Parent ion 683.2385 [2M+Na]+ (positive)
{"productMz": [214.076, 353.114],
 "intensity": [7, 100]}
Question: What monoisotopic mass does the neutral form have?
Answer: 330.1241
Question: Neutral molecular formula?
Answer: C15H15FN6O2
Question: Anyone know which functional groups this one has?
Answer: urea; benzene ring; pyrazole; aryl fluoride
Question: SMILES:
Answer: Cc1nc(CNC(=O)Nc2cc(C)n(-c3cccc(F)c3)n2)no1
Question: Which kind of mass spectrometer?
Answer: Bruker timsTOF Pro 2
Question: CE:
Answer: 40 eV
Question: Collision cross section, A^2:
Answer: 266.1
